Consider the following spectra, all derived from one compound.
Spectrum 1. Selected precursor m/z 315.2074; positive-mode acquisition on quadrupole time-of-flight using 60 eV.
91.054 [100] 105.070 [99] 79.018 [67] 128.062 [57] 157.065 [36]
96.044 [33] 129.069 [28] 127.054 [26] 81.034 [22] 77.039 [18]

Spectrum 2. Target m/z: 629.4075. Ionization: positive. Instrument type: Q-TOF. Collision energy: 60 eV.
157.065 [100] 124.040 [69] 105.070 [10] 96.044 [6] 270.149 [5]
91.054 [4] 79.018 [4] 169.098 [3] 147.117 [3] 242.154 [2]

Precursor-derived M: 314.2001 from 315.2074 as [M+H]+; 314.2001 from 629.4075 as [2M+H]+.
Q: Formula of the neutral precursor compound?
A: C19H26N2O2
Q: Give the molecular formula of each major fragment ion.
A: from the [M+H]+ precursor, 157.065 C11H9O+, 128.062 C10H8+, 105.070 C8H9+, 96.044 C5H6NO+, 79.018 C5H3O+
Q: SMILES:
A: CCCC(C)(NC(=O)c1ccc(CN(C)C)o1)c1ccccc1
Q: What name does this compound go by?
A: 5-[(dimethylamino)methyl]-N-(2-phenylpentan-2-yl)furan-2-carboxamide
